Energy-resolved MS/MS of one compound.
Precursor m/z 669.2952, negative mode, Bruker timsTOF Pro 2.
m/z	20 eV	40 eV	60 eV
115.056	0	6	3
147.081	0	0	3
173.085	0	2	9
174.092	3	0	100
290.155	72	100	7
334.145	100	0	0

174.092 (C11H12NO-) becomes the base peak at high energy, while 334.145 (C21H20NO3-) holds that role at low energy.
Precursor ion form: [2M-H]-
Molecular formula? C21H21NO3
Library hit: 2-{3-[cyclopropyl(2,3-dihydro-1H-inden-1-yl)carbamoyl]phenyl}acetic acid
Any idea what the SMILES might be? O=C(O)Cc1cccc(C(=O)N(C2CC2)C2CCc3ccccc32)c1
